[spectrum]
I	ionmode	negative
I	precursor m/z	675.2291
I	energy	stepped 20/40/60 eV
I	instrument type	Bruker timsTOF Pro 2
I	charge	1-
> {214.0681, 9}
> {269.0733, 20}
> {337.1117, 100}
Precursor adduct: [2M-H]-
Formula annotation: C18H15FN4O2
Formula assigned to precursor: C36H29F2N8O4-
Q: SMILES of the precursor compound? O=C(Nc1ccc(F)cc1)c1ccc(CNC(=O)c2cc[nH]n2)cc1
